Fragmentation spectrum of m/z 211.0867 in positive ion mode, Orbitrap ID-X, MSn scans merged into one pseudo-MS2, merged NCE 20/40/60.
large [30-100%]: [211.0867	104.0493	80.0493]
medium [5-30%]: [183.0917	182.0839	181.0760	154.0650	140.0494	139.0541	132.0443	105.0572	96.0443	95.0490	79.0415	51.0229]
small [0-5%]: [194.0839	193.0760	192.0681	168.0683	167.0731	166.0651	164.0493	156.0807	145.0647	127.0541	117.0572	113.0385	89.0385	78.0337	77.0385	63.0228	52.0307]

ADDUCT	[M+H]+
NEUTRAL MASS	210.0793
CANDIDATE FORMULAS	C13H10N2O (+0.5 ppm), C5H12ClFN6 (-0.8 ppm), C5H14N4O3S (+3.6 ppm), C10H11FN2O2 (-4.9 ppm)
FORMULA	C13H10N2O
SMILES	c1ccc(C=CC(=O)c2ccncc2)cn1
